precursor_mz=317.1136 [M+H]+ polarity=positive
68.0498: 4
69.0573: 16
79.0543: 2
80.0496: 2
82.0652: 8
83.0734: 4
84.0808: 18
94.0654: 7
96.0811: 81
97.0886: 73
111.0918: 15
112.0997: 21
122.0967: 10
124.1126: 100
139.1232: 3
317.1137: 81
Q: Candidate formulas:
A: C9H22ClN4O4P (-1.3 ppm), C14H18F2N2O2S (+2.0 ppm), C11H17ClN6O3 (+4.0 ppm); 59 CHNOPSFCl formulas within 10 ppm
Q: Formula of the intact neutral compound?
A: C14H18F2N2O2S
Q: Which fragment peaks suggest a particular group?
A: 84.0808 = tetrahydropyridinium (piperidine type)
Q: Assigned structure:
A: O=S(=O)(NC1CCN2CCCCC12)c1cc(F)cc(F)c1
Q: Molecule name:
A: 3,5-difluoro-N-(octahydroindolizin-1-yl)benzene-1-sulfonamide
Q: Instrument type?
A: Bruker timsTOF Pro 2
Q: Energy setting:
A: 40 eV
Q: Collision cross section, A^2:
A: 168.7
